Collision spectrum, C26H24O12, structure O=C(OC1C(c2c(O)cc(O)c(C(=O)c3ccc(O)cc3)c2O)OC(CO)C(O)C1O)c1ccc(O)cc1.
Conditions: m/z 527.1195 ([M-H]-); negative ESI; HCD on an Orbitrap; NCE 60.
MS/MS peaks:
BIG PEAKS [> 30 %] | 175.0033, 269.0443 [C15H9O5-]
MID-SIZE PEAKS [5–30 %] | 93.0343 [C6H5O-], 117.0344 [C8H5O-], 125.0241 [C6H5O3-], 131.0136 [C8H3O2-], 137.0242 [C7H5O3-], 149.0242 [C8H5O3-], 151.0034 [C7H3O4-], 161.0242 [C9H5O3-], 165.0191 [C8H5O4-], 193.0136, 217.0134 [C11H5O5-], 241.0497 [C14H9O4-], 245.0444 [C13H9O5-], 287.0548 [C15H11O6-]
